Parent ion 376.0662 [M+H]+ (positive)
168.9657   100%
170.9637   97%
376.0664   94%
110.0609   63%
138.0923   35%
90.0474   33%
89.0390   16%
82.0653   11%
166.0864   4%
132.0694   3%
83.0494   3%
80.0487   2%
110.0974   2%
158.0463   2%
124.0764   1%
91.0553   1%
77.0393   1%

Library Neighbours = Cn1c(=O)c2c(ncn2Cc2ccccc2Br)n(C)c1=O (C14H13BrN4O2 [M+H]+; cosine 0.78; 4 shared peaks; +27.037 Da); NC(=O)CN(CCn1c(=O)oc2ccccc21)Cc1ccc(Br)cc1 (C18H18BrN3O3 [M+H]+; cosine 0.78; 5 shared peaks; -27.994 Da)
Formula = C17H18BrN3O2
Fragments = 168.9657 C7H6Br+; 138.0923 C8H12NO+; 132.0694 C8H8N2+; 110.0609 C6H8NO+; 90.0474 C7H6+; 89.0390 C7H5+; 82.0653 C5H8N+
Smiles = CCc1noc(CC)c1Cc1nc(Cc2cccc(Br)c2)no1
Instrument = Bruker timsTOF Pro 2
Collision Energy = 20/40/60 eV combined
Ccs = 174.7
